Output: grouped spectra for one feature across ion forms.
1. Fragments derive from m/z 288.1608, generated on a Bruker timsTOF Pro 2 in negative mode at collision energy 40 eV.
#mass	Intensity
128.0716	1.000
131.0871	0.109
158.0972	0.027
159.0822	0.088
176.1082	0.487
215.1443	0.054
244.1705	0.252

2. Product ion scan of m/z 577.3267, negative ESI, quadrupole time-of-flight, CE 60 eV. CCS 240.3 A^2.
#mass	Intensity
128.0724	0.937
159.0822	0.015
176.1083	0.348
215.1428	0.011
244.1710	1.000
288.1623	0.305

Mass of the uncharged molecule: 289.1681 from 288.1608 as [M-H]-, 289.1670 from 577.3267 as [2M-H]-.
FORMULA	C17H23NO3
FRAGMENTS	from the [M-H]- precursor, 244.1705 C16H22NO-; 176.1082 C11H14NO-; 159.0822 C11H11O-; 131.0871 C10H11-; 128.0716 C6H10NO2-
SMILES	Cc1cc(C)cc(CCC(=O)N2CCCC(C(=O)O)C2)c1
